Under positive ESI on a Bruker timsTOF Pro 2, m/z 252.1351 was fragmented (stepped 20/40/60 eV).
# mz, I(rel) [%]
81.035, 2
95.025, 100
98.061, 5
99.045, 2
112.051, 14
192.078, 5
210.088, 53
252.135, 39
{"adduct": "[M+H]+", "candidate_formulas": "C9H18FN3O4 (-1.2 ppm), C10H22NO4P (-3.3 ppm), C12H17N3O3 (+3.3 ppm), C11H22ClNO3 (-4.0 ppm), C12H17F4N (-7.5 ppm); 8 CHNOPSFCl formulas within 10 ppm", "formula": "C12H17N3O3", "neutral_losses": "C3H6 (propene) to 210.088", "smiles": "CCCn1nccc1C(=O)NC1CC(C(=O)O)C1"}
